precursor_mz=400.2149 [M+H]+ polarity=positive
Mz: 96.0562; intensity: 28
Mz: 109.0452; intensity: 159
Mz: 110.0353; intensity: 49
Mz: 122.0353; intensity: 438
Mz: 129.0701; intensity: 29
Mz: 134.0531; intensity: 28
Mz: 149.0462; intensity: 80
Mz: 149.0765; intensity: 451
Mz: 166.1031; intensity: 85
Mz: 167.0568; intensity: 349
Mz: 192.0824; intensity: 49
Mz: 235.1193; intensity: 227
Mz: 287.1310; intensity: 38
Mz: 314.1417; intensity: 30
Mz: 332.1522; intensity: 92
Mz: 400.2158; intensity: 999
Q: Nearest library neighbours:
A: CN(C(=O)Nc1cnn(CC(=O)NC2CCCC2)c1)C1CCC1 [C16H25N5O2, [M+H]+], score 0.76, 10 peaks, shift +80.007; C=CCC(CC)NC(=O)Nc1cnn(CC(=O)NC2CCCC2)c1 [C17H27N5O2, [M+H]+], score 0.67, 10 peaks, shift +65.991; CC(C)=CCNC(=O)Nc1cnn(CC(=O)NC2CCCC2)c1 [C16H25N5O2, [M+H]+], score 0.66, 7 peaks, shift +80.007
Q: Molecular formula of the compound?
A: C21H26FN5O2
Q: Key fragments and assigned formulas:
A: 167.0568 C6H7N4O2+; 149.0765 C10H10F+; 122.0353 C5H4N3O+
Q: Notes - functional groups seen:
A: amide, urea, benzene ring, pyrrolidine, pyrazole, aryl fluoride
Q: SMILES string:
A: O=C(Cn1cc(NC(=O)N2CCCC2c2ccc(F)cc2)cn1)NC1CCCC1
Q: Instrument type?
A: Bruker timsTOF Pro 2
Q: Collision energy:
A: 20/40/60 eV combined
Q: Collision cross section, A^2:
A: 208.5
